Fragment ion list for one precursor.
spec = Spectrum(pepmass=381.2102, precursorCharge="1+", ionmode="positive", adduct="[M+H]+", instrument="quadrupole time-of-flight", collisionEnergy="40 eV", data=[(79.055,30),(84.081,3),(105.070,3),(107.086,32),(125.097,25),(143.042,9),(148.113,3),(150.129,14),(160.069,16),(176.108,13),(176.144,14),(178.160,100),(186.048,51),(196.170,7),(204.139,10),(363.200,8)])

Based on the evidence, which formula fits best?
C19H26F2N4O2
Putative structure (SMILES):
C1C2CCC(C2)C12CN(C(=O)NCc1nccc(C(F)F)n1)CC(C)(C)O2
